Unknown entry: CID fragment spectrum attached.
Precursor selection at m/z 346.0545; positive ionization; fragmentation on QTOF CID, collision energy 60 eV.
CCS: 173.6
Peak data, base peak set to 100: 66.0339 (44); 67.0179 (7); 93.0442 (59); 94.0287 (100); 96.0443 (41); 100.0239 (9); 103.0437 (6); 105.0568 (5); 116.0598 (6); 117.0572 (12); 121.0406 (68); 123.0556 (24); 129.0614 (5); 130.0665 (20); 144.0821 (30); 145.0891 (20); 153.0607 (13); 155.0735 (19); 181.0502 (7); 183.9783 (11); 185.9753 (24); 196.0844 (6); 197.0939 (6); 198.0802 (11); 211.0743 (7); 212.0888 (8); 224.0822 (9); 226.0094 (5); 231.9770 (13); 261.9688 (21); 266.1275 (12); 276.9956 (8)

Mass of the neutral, [M+H]+ basis: 346.0545 - 1.0073 = 345.0472 Da
The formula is C16H16BrN3O (-1.3 ppm, RDBE 10).
Taking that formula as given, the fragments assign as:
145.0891 C10H11N+, loss of C6H6BrN2O
144.0821 C10H10N+, loss of C6H7BrN2O
123.0556 C6H7N2O+, loss of C10H10BrN
121.0406 C6H5N2O+, loss of C10H12BrN
96.0443 C5H6NO+, loss of C11H11BrN2
93.0442 C5H5N2+, loss of C11H12BrNO
66.0339 C4H4N+, loss of C12H13BrN2O
Our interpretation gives 7-bromo-1-(4-methylpyrimidine-5-carbonyl)-2,3,4,5-tetrahydro-1H-1-benzazepine (C16H16BrN3O): Cc1ncncc1C(=O)N1CCCCc2cc(Br)ccc21
